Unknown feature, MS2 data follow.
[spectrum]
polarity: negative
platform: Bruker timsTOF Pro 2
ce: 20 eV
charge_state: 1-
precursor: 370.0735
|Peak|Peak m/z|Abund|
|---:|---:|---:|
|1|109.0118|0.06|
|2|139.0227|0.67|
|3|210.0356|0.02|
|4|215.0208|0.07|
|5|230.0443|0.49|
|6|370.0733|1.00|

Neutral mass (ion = [M-H]-): 370.0735 + 1.0073 = 371.0808 Da.
formula_candidates=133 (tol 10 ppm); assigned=C17H16F3NO3S; error=+1.3 ppm; rdbe=9
With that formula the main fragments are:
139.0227 C7H7OS-, loss of C10H8F3NO2
109.0118 C6H5S-, loss of C11H10F3NO3
Rough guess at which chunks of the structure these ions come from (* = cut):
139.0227 *c1cc2c(s1)CCOC2
Note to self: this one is COc1ccc(CNC(=O)c2cc3c(s2)CCOC3)c(C(F)(F)F)c1, C17H16F3NO3S.
